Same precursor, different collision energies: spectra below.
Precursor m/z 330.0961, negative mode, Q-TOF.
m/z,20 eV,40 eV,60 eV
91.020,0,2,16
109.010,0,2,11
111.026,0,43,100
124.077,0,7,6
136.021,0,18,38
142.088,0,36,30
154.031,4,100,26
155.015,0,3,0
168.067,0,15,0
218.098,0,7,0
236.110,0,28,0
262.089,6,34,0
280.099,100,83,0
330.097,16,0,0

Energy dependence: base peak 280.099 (C14H15FNO4-) at low CE -> 111.026 (C6H4FO-) at high CE.
adduct	[M-H]-
fragments	280.099 C14H15FNO4-; 262.089 C14H13FNO3-; 236.110 C13H15FNO2-; 154.031 C7H5FNO2-; 142.088 C7H12NO2-; 111.026 C6H4FO-
formula	C15H16F3NO4
smiles	O=C(NC1CCC(C(=O)O)CC1)c1ccc(F)cc1OC(F)F
